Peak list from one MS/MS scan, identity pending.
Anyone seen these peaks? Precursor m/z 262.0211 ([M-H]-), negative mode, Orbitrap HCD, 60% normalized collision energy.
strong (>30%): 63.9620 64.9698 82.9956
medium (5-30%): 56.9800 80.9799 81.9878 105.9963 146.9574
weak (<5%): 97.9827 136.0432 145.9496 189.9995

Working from [M-H]-: M = 262.0211 + 1.0073 = 263.0284 Da.
Neutral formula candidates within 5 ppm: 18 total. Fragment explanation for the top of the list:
C9H13NO4S2 -0.8 ppm, 100%
C7H7F2N5O2S -1.8 ppm, 93%
C10H6FN5OS +2.5 ppm, 54%
C6H11F2NO6S +3.3 ppm, 94%
C8H11FN3O2PS -3.7 ppm, 94%
In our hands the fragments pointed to C9H13NO4S2: -0.8 ppm, RDBE 4.
Which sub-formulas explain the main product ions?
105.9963 C2H4NO2S-, loss of C7H8O2S
82.9956 C4H3S-, loss of C5H9NO4S
80.9799 C4HS-, loss of C5H11NO4S
64.9698 HO2S-, loss of C9H11NO2S
63.9620 O2S-, loss of C9H12NO2S
Portions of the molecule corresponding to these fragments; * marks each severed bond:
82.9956 *c1csc(*)c1
80.9799 *c1csc(*)c1
We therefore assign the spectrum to CCN(CC)S(=O)(=O)c1csc(C(=O)O)c1, a compound of formula C9H13NO4S2.
